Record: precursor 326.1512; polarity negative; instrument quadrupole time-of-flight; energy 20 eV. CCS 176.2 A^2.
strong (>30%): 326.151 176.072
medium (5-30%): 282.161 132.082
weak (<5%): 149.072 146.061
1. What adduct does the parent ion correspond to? [M-H]-
2. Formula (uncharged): C18H21N3O3
3. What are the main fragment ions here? 282.161 C17H20N3O-; 176.072 C10H10NO2-; 149.072 C8H9N2O-; 132.082 C9H10N-
4. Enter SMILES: Cc1nn(C)c(C)c1CC(=O)N1CC(CC(=O)O)c2ccccc21
